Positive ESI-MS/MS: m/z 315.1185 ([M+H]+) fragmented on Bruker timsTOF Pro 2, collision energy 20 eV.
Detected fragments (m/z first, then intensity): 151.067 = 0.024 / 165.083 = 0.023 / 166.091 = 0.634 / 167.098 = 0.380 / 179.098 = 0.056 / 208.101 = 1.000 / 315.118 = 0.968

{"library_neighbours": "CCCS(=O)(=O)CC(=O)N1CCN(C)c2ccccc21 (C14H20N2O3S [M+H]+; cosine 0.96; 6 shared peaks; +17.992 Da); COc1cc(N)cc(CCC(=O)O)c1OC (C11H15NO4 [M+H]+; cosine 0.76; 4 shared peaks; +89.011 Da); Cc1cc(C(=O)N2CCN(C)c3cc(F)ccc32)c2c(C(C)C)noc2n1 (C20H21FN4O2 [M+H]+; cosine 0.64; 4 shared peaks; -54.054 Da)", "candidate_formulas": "C14H19FN2O3S (+3.8 ppm), C12H16F2N6S (-4.1 ppm), C13H22Cl2F2N2 (-5.1 ppm), C9H22N4O4S2 (+9.5 ppm); 53 CHNOPSFCl formulas within 10 ppm", "formula": "C14H19FN2O3S", "fragments": "179.098 C10H12FN2+; 167.098 C9H12FN2+; 166.091 C6H16NO2S+", "groups": "amide; sulfone; aniline nitrogen; benzene ring; aryl fluoride", "smiles": "CCCS(=O)(=O)CC(=O)N1CCN(C)c2cc(F)ccc21"}
